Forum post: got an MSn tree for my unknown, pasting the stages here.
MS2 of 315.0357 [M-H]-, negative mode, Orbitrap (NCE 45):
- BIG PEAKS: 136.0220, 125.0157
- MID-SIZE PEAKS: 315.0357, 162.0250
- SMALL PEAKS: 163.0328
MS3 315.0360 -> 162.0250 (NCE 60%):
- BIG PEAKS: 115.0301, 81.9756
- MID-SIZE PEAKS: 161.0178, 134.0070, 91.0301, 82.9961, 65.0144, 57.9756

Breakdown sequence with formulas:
C16H12ClN2OS- -(C8H6ClO)-> C8H6N2S-
1. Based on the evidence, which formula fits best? C16H13ClN2OS
2. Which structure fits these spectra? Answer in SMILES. N#Cc1c(NC(=O)Cc2ccc(Cl)cc2)sc2c1CCC2
